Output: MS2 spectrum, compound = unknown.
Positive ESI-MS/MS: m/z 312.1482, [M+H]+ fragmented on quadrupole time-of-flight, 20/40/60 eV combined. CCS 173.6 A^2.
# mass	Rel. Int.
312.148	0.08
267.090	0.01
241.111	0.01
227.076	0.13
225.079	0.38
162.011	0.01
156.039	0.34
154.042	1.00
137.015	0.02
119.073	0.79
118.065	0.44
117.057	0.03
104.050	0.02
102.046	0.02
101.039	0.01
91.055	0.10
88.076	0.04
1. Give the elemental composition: C15H22ClN3O2
2. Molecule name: 1-[2-(4-chlorophenyl)-2-(morpholin-4-yl)ethyl]-3-ethylurea
3. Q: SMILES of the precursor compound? CCNC(=O)NCC(c1ccc(Cl)cc1)N1CCOCC1
